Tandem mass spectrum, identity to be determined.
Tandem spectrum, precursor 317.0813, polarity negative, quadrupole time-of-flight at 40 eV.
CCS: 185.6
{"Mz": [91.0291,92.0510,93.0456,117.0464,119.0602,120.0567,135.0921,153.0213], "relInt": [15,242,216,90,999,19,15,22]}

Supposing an [M-H]- ion, M works out to 317.0813 + 1.0073 = 318.0886 Da.
76 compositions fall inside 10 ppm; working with C15H15ClN4O2 (+0.7 ppm; RDBE 10).
MS2 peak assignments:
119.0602 C7H7N2-, loss of C8H7ClN2O2
117.0464 C7H5N2-, loss of C8H9ClN2O2
93.0456 C5H5N2-, loss of C10H9ClN2O2
Matched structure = 6-[4-(3-chloropyridin-2-yl)piperazin-1-yl]pyridine-2-carboxylic acid, C15H15ClN4O2, O=C(O)c1cccc(N2CCN(c3ncccc3Cl)CC2)n1
